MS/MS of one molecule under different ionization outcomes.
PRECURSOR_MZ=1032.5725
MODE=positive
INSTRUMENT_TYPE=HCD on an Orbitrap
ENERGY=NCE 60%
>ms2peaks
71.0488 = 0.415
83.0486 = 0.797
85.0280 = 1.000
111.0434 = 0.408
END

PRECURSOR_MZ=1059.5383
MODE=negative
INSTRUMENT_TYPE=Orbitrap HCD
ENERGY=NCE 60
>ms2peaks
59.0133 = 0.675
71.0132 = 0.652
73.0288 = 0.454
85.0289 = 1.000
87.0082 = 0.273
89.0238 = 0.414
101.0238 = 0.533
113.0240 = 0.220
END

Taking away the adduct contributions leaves 1014.5387 from 1032.5725 as [M+NH4]+; 1014.5401 from 1059.5383 as [M+HCOO]-.
Question: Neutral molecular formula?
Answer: C51H82O20
Question: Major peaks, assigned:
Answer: from the [M+NH4]+ precursor, 111.0434 C6H7O2+, 85.0280 C4H5O2+, 83.0486 C5H7O+, 71.0488 C4H7O+
Question: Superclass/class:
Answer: Lipids and lipid-like molecules / Steroids and steroid derivatives
Question: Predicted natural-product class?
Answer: Terpenoids > Steroids
Question: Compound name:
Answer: Formosanin C
Question: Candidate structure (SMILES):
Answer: CC1CCC2(OC1)OC1CC3C4CC=C5CC(OC6OC(CO)C(OC7OC(C)C(OC8OC(C)C(O)C(O)C8O)C(O)C7O)C(O)C6OC6OC(C)C(O)C(O)C6O)CCC5(C)C4CCC3(C)C1C2C
Question: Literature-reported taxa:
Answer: Paris polyphylla, Trachycarpus wagnerianus, Trachycarpus fortunei and others
